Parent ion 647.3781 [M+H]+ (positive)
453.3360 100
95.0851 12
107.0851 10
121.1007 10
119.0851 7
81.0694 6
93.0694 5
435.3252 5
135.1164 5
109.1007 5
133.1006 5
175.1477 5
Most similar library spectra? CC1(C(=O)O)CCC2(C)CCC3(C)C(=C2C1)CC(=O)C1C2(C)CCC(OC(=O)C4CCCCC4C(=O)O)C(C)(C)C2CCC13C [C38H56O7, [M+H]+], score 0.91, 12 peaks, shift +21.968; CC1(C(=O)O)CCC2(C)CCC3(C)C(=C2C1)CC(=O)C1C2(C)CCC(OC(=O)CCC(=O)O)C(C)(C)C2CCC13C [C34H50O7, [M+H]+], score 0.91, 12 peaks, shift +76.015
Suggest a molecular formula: C36H54O10
Where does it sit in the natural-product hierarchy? Terpenoids; Triterpenoids; Oleanane triterpenoids
Assigned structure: CC1(C(=O)O)CCC2(C)CCC3(C)C(=CC(=O)C4C5(C)CCC(OC6OC(C(=O)O)C(O)C(O)C6O)C(C)(C)C5CCC43C)C2C1
Common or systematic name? Monoglucuronylglycyrrhetinic acid
The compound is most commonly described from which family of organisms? Fabaceae
Which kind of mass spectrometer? Orbitrap ID-X
CE: stepped or merged NCE 20/30/60
